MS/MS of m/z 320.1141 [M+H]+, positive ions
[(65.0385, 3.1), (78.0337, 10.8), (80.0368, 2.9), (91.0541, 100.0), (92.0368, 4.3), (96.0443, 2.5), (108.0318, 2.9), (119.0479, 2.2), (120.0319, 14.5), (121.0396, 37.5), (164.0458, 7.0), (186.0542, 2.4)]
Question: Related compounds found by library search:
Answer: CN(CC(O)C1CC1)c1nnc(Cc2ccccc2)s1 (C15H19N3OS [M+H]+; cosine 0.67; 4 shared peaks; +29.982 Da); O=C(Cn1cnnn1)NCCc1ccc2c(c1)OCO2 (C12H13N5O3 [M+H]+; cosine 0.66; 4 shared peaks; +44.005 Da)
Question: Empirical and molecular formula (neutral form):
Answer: C17H13N5O2
Question: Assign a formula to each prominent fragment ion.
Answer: 164.0458 C7H6N3O2+, 91.0541 C7H7+
Question: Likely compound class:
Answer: Organic oxygen compounds > Organooxygen compounds > Ethers
Question: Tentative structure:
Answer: [nH]1c(Oc2cnn(Cc3ccccc3)c2)nc(=O)c2ccncc12
Question: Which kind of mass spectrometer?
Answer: Orbitrap ID-X
Question: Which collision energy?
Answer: NCE 60
